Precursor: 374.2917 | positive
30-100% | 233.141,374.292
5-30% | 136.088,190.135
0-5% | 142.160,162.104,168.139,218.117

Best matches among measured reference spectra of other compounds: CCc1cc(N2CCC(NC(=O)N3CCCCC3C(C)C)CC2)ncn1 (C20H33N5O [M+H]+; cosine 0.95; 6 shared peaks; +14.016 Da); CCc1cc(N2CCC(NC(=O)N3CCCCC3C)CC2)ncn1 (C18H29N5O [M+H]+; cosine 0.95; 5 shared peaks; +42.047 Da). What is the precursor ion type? [M+H]+. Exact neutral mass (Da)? 373.2842. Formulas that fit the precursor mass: C21H35N5O (+0.7 ppm), C18H36FN5O2 (-2.4 ppm), C20H39NO5 (+4.3 ppm); 9 CHNOPSFCl formulas within 10 ppm. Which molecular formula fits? C21H35N5O. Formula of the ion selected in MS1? C21H36N5O+. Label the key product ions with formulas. 233.141 C12H17N4O+, 190.135 C11H16N3+, 136.088 C7H10N3+. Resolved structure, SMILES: CCc1cc(N2CCC(NC(=O)N3CCCC(CC(C)C)C3)CC2)ncn1. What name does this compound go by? N-[1-(6-ethylpyrimidin-4-yl)piperidin-4-yl]-3-(2-methylpropyl)piperidine-1-carboxamide. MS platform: Bruker timsTOF Pro 2. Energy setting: 20/40/60 eV combined. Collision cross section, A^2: 204.4.
